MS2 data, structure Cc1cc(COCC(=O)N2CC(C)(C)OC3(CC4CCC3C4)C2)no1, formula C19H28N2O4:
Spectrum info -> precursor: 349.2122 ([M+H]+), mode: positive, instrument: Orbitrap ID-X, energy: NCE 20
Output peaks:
349.213 ... 100 = C19H29N2O4+, 331.202 ... 66 = C19H27N2O3+, 243.133 ... 7 = C11H19N2O4+, 225.124 ... 50 = C11H17N2O3+, 178.159 ... 18 = C12H20N+, 176.143 ... 14 = C12H18N+, 160.112 ... 36 = C11H14N+, 154.050 ... 62 = C7H8NO3+, 126.055 ... 23 = C6H8NO2+, 121.065 ... 5 = C8H9O+, 107.085 ... 14 = C8H11+, 79.054 ... 6 = C6H7+
